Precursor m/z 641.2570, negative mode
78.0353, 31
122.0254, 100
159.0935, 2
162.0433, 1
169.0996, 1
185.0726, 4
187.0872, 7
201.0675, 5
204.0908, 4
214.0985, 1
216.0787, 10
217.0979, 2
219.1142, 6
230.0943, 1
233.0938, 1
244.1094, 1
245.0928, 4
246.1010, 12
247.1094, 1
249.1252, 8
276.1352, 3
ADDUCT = [2M-H]-
NEUTRAL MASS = 321.1325
FORMULA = C15H19N3O5
FRAGMENTS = 216.0787 C11H10N3O2-; 122.0254 C6H4NO2-; 78.0353 C5H4N-
RDBE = 8
GROUPS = carboxylic acid; amide; methoxy; pyridine; pyrrolidine
SMILES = c1cc(C(=O)O)ncc1C(=O)N1CCCC1(COC)C(=O)NC
INSTRUMENT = Bruker timsTOF Pro 2
COLLISION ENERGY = 60 eV
CCS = 248.7
